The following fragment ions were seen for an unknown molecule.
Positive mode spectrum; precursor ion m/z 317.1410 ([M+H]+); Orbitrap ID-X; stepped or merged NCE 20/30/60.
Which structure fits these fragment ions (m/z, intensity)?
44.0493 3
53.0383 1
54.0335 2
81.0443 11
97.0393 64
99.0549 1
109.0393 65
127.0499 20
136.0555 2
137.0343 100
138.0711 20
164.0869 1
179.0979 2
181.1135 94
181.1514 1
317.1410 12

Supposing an [M+H]+ ion, M works out to 317.1410 - 1.0073 = 316.1337 Da.
Taking C16H17FN4O2 from the 22 candidates at 5 ppm (+0.5 ppm error, RDBE 10).
Product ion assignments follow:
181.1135 C10H14FN2+, loss of C6H4N2O2
138.0711 C8H9FN+, loss of C8H9N3O2
137.0343 C6H5N2O2+, loss of C10H13FN2
109.0393 C5H5N2O+, loss of C11H13FN2O
97.0393 C4H5N2O+, loss of C12H13FN2O
81.0443 C4H5N2+, loss of C12H13FN2O2
The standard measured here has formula C16H17FN4O2 and structure c1cc(N2CCN(C(=O)Cn3ncccc3=O)CC2)ccc1F.
